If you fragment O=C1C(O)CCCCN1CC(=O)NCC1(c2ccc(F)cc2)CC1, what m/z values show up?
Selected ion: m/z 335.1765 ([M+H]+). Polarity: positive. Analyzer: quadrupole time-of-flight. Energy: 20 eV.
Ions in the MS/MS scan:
+++ (>30%) | 142.087 [C7H12NO2+], 170.082 [C8H12NO3+]
++ (5-30%) | 114.092 [C6H12NO+]
